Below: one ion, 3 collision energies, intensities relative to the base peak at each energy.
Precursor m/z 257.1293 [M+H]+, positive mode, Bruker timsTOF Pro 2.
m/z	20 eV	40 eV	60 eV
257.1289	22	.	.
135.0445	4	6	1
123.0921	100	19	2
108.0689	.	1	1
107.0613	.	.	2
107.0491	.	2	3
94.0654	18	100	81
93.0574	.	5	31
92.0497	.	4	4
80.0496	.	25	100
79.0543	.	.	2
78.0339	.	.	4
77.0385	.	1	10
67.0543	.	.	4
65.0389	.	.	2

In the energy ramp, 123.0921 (C7H11N2+) starts as the base peak and 80.0496 (C5H6N+) ends as it.
Question: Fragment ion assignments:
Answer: 123.0921 C7H11N2+; 94.0654 C6H8N+; 93.0574 C6H7N+; 80.0496 C5H6N+; 77.0385 C6H5+
Question: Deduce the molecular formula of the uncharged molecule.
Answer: C15H16N2O2
Question: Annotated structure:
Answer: Cc1ccc(O)c(C(=O)N(C)Cc2cccnc2)c1
